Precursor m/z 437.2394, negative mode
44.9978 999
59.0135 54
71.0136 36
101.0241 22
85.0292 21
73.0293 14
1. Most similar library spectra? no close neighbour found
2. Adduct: [M+HCOO]-
3. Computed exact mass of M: 392.2410
4. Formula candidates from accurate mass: C14H33N8O3P (-0.3 ppm), C19H36O8 (+0.5 ppm), C23H34ClFN2 (+4.4 ppm); 20 CHNOPSFCl formulas within 5 ppm
5. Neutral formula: C19H36O8
6. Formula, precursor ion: C20H37O10-
7. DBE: 2
8. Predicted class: Lipids and lipid-like molecules > Prenol lipids > Terpene glycosides
9. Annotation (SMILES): CC(O)CCC1C(COC2OC(CO)C(O)C(O)C2O)CC(O)CC1(C)C
10. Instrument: Orbitrap ID-X
11. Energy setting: 60% (normalized)
